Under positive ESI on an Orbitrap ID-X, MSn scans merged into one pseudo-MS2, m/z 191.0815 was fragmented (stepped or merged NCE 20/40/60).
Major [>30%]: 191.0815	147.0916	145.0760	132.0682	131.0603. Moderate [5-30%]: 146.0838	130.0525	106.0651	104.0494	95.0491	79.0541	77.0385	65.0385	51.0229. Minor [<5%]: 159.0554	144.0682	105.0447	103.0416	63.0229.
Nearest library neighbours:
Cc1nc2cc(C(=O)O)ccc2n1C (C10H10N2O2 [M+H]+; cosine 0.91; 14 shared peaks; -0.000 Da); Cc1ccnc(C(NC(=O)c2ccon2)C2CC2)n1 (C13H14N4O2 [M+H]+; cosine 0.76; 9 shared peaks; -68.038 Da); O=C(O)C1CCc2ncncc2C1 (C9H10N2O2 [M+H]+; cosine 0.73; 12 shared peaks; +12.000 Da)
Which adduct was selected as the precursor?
[M+H]+
Chemical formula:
C10H10N2O2
Which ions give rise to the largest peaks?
159.0554 C9H7N2O+, 147.0916 C9H11N2+, 146.0838 C9H10N2+, 145.0760 C9H9N2+, 132.0682 C8H8N2+, 131.0603 C8H7N2+, 130.0525 C8H6N2+, 77.0385 C6H5+
Any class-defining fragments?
77.0385 = phenyl
Degrees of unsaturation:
7
Please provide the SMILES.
Cn1c(C)nc2ccc(C(=O)O)cc21
